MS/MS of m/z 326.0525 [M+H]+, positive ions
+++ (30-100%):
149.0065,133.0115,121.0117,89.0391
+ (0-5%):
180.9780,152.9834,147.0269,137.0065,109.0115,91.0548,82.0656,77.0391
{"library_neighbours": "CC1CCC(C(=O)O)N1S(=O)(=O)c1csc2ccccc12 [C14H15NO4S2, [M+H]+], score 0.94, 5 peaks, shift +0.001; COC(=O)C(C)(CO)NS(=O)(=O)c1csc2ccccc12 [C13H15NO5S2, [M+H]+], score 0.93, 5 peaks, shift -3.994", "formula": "C14H15NO4S2", "precursor_ion": "C14H16NO4S2+", "diagnostic_ions": "77.0391 = phenyl", "name": "1-(1-benzothiophene-3-sulfonyl)-3,3-dimethylazetidine-2-carboxylic acid", "smiles": "CC1(C)CN(S(=O)(=O)c2csc3ccccc23)C1C(=O)O", "instrument": "Bruker timsTOF Pro 2", "collision_energy": "60 eV", "ccs": "165.1"}
